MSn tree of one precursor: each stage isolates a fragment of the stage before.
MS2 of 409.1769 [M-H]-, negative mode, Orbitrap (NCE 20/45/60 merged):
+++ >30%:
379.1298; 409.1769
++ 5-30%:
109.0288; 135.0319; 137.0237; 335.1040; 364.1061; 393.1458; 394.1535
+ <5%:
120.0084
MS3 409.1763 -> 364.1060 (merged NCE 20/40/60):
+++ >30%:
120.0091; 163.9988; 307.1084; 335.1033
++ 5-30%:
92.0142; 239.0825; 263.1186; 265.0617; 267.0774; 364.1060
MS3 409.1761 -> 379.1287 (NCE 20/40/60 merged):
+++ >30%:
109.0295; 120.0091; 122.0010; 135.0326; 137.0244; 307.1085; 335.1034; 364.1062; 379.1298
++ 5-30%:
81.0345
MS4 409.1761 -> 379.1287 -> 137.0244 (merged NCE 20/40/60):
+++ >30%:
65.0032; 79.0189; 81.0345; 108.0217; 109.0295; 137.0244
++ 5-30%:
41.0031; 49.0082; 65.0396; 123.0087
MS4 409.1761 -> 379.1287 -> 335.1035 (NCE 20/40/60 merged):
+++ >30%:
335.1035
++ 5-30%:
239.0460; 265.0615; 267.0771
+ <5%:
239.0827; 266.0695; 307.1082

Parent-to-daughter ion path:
C23H25N2O5- -(C3H9)-> C20H16N2O5-
C23H25N2O5- -(C2H6)-> C21H19N2O5- -(C2H4O)-> C19H15N2O4-
formula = C23H26N2O5
smiles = COc1cc(C(=O)Nc2ccc3c(c2)N(C(=O)C2CC2)CCC3)cc(OC)c1OC
